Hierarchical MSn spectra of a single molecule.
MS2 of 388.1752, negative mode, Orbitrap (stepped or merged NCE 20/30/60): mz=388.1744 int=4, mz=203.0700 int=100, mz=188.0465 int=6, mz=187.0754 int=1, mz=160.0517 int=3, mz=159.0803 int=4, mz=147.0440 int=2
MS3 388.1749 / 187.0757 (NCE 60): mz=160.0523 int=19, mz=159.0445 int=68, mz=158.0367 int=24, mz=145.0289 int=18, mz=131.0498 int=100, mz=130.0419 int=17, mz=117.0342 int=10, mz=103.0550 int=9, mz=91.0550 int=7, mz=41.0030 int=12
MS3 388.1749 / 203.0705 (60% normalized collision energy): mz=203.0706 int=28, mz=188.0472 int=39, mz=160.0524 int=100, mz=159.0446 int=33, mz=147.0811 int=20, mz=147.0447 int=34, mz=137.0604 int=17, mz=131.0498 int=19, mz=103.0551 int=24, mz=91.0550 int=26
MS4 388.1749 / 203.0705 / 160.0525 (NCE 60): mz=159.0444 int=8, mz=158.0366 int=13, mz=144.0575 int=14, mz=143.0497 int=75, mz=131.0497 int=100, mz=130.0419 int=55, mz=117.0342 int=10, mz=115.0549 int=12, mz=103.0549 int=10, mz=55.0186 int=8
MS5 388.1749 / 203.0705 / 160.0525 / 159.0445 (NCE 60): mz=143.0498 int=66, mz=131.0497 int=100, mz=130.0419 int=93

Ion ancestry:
C21H26NO6-, minus C9H15NO4 gives C12H11O2-
C21H26NO6-, minus C9H15NO3 gives C12H11O3-, minus C2H3O gives C10H8O2-, minus H gives C10H7O2-
Determine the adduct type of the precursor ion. [M-H]-. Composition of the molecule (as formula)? C21H27NO6. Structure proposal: CCc1cc(=O)oc2c(C)c(OC(C)C(=O)NC(CC(C)C)C(=O)O)ccc12. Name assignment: EiM07-16861.
